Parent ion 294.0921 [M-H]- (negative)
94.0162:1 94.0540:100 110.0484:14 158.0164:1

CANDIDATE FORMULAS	C13H17N3O3S (+1.1 ppm), C13H15ClFN5 (-2.1 ppm), C14H10FN7 (+4.1 ppm), C18H14FNO2 (-5.0 ppm), C9H19ClN5O2P (+9.8 ppm); 36 CHNOPSFCl formulas within 10 ppm
FORMULA	C13H17N3O3S
FRAGMENTS	94.0540 C5H6N2-
SMILES	COc1ccc(N(C)S(=O)(=O)c2c(C)n[nH]c2C)cc1
NAME	N-(4-methoxyphenyl)-N,3,5-trimethyl-1H-pyrazole-4-sulfonamide
INSTRUMENT	Bruker timsTOF Pro 2
COLLISION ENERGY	60 eV
CCS	164.6
